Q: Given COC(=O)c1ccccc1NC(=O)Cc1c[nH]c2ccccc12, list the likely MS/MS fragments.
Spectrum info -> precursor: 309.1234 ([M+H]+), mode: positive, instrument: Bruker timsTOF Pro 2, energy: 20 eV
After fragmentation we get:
peak_mz <- c(120.045, 130.066, 152.071, 277.097)
h <- c(13, 100, 13, 16)
assignment <- c("C7H6NO+", "C9H8N+", "C8H10NO2+", "C17H13N2O2+")
Collision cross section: 172.6
